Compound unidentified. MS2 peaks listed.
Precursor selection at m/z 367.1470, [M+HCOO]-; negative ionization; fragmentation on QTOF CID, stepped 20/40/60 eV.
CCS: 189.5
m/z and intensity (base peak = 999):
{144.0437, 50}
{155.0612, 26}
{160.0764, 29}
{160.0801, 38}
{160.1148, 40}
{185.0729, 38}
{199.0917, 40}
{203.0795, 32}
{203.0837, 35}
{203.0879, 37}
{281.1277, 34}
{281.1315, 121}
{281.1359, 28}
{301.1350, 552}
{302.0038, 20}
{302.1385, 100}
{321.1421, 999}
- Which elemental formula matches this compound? C17H20F2N2O2
- Compound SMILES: C1CC(CNC(=O)c2ccc3c(c2)CCC(=O)N3C)C(F)(F)C1
